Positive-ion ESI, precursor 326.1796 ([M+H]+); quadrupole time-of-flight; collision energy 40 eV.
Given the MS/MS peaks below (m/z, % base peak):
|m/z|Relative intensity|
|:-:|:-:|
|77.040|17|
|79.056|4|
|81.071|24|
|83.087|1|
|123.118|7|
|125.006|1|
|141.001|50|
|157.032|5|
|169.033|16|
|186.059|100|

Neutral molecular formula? C17H27NO3S
Structural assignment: C(C)(CO)(NCCS(=O)(=O)c1ccccc1)C1CCCCC1
